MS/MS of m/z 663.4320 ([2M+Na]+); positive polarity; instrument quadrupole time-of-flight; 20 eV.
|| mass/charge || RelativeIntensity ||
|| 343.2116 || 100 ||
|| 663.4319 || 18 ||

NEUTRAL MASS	320.2212
FORMULA	C17H28N4O2
